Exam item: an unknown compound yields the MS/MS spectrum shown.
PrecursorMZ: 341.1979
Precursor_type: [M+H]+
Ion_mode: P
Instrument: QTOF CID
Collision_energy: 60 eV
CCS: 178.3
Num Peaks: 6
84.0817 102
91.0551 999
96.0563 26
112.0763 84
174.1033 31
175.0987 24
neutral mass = 340.1899
precursor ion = C19H25N4O2+
fragments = 174.1033 C10H12N3+, 112.0763 C6H10NO+, 91.0551 C7H7+, 84.0817 C5H10N+
diagnostic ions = 91.0551 = benzyl/tropylium, 84.0817 = tetrahydropyridinium (piperidine type)
formula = C19H24N4O2
rdbe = 10
groups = amide, benzene ring, piperidine, imidazole
smiles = CCC(=O)N1CCCC(C(=O)Nc2nccn2Cc2ccccc2)C1
name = N-(1-benzyl-1H-imidazol-2-yl)-1-propanoylpiperidine-3-carboxamide
